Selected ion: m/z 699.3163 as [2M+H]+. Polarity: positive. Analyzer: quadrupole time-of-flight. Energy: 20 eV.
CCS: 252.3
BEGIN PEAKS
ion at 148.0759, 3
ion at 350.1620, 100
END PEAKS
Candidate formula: C19H19N5O2. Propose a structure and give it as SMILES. CNC(=O)c1ccc(CN(C)C(=O)c2cnn(-c3ccccc3)n2)cc1.
